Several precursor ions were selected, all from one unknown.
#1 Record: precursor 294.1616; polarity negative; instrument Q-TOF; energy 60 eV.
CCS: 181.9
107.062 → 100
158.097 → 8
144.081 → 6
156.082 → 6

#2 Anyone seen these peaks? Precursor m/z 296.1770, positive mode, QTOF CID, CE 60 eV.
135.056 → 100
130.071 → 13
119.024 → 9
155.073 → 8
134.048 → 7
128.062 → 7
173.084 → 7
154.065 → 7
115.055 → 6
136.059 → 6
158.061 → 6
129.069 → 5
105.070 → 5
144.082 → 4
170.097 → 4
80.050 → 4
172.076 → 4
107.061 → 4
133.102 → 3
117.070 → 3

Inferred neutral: 295.1689 from 294.1616 as [M-H]-; 295.1697 from 296.1770 as [M+H]+
{"formula": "C18H21N3O", "fragments": "from the [M-H]- precursor, 158.097 C11H12N-, 156.082 C11H10N-, 144.081 C10H10N-, 107.062 C6H7N2-", "smiles": "n1ccc(NC(=O)N2CCc3cc(C)cc(C)c3C2)cc1C"}
